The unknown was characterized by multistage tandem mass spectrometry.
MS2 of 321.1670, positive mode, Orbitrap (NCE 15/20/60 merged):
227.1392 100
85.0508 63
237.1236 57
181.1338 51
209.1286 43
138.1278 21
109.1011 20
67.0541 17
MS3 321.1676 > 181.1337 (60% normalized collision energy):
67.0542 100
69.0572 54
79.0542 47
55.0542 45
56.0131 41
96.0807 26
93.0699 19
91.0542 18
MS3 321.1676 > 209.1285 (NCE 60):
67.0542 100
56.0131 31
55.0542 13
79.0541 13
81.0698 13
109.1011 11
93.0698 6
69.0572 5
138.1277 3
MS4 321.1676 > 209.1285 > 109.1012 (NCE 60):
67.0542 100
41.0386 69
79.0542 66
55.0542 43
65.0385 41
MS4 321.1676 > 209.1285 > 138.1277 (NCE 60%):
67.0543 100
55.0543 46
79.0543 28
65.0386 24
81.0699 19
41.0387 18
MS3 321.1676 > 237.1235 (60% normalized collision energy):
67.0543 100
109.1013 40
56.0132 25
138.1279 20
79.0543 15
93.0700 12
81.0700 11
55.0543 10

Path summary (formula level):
C14H21N6O3+ -(C4H4N4O2)-> C10H17N2O+
C14H21N6O3+ -(C3H4N4O)-> C11H17N2O2+ -(C3H4N2O2)-> C8H13+
C14H21N6O3+ -(C3H4N4O)-> C11H17N2O2+ -(C2HNO2)-> C9H16N+
C14H21N6O3+ -(C2H4N4)-> C12H17N2O3+
Adduct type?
[M+H]+
MolecularFormula:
C14H20N6O3
Translate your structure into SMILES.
CCC1CCC2(CC1)NC(=O)N(CC(=O)Nc1ncn[nH]1)C2=O
